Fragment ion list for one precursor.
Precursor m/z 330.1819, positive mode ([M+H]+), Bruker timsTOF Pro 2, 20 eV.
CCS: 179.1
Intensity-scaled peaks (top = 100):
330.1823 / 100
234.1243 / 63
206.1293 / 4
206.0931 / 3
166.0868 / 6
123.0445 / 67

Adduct [M+H]+ -> M = 330.1819 - 1.0073 = 329.1746 Da
Entry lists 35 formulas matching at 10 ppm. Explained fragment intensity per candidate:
C11H23N9OS 0.0 ppm, 100%
C15H24FN3O4 -1.4 ppm, 100%
C18H23N3O3 +2.1 ppm, 100%
C16H28NO4P -3.0 ppm, 100%
C17H28ClNO3 -3.5 ppm, 100%
Parsimony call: C18H23N3O3 (+2.1 ppm, RDBE 9) beats C11H23N9OS, which covers the fragments equally but needs more heteroatom kinds.
The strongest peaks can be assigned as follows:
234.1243 C12H16N3O2+, loss of C6H8O
206.1293 C11H16N3O+, loss of C7H8O2
166.0868 C9H12NO2+, loss of C9H12N2O
123.0445 C7H7O2+, loss of C11H17N3O
Taken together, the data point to c1c(C)oc(C(=O)N2CCN(c3cccc(OCC)n3)CC2)c1C (C18H23N3O3).
